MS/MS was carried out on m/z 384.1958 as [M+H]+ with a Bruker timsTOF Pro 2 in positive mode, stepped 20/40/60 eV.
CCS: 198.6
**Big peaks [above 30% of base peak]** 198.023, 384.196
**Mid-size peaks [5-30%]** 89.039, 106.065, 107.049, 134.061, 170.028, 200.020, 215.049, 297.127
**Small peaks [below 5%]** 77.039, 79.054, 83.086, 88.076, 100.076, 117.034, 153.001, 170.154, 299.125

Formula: C18H29N3O4S
Smiles: Cc1ccc(S(N)(=O)=O)cc1C(=O)NCC(CC(C)C)N1CCOCC1
Name: 2-methyl-N-[4-methyl-2-(morpholin-4-yl)pentyl]-5-sulfamoylbenzamide
